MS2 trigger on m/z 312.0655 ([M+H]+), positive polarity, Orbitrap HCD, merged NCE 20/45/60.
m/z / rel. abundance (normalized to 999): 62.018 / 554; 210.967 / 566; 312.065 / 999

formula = C13H9N7OS
smiles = Cc1nc2ccccc2c2nc(NC(=O)c3cnsn3)nn12
